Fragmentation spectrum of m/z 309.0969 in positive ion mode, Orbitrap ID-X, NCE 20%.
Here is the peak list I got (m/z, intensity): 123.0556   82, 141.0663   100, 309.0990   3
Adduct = [M+H]+
Formula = C11H12F4N4O2
Fragments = 123.0556 C6H7N2O+
Smiles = n1c(C(=O)N2N=C(C(F)F)CC2(O)C(F)F)cc(C)n1C
